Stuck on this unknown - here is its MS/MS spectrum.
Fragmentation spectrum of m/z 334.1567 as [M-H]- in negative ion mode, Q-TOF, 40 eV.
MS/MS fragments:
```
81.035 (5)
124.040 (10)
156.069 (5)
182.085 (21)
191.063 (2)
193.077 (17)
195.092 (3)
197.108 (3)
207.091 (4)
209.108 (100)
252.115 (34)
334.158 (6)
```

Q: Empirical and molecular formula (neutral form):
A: C20H21N3O2
Q: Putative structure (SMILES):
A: Cc1ccoc1C(=O)N1CCCCC1c1nc(-c2ccccc2)c[nH]1
